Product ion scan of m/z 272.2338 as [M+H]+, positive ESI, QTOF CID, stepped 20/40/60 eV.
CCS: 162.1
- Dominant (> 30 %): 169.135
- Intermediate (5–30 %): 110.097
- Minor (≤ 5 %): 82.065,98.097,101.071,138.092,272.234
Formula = C14H29N3O2
Groups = amide; alcohol; tertiary amine; piperidine
Smiles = CCC(O)CN(C)CC1CCN(CC(=O)NC)CC1
Name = 2-[4-({[(2S)-2-hydroxybutyl](methyl)amino}methyl)piperidin-1-yl]-N-methylacetamide
